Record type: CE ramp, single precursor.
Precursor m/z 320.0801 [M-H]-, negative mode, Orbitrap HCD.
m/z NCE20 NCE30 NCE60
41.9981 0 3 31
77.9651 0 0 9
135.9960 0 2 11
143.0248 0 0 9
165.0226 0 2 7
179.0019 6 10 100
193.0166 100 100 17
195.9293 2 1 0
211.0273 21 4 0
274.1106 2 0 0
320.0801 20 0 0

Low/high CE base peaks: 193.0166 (C9H6ClN2O-) / 179.0019 (C8H4ClN2O-).
Q: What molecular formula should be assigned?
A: C15H16ClN3O3
Q: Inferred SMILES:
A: O=C(Cn1cnc2cc(Cl)ccc2c1=O)NCC1CCCO1
